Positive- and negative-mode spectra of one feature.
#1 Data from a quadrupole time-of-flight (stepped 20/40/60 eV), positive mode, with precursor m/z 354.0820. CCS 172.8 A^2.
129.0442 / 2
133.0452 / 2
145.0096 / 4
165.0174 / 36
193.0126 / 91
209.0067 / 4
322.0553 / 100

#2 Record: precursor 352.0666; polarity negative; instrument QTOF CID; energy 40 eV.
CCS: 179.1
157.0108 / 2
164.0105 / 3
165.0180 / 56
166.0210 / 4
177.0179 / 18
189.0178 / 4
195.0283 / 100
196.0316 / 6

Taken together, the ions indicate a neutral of 353.0747 from 354.0820 as [M+H]+, 353.0739 from 352.0666 as [M-H]-.
Which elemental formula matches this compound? C16H16FNO5S
Q: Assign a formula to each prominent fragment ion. from the [M+H]+ precursor, 322.0553 C15H13FNO4S+; 209.0067 C10H6FO2S+; 165.0174 C9H6FS+; 145.0096 C9H5S+
Any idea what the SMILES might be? COCc1c(C(=O)N2CCOCC2C(=O)O)sc2cccc(F)c12
